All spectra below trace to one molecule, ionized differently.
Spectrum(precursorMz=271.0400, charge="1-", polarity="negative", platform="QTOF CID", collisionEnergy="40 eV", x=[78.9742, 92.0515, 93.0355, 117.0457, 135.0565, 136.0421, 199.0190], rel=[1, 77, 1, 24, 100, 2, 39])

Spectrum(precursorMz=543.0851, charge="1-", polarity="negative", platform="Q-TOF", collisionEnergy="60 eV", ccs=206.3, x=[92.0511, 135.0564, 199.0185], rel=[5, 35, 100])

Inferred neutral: 272.0473 from 271.0400 as [M-H]-, 272.0462 from 543.0851 as [2M-H]-
formula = C10H12N2O5S
fragments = from the [2M-H]- precursor, 199.0185 C7H7N2O3S-; 92.0511 C6H6N-
smiles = NC(=O)c1ccc(S(=O)(=O)NCCC(=O)O)cc1
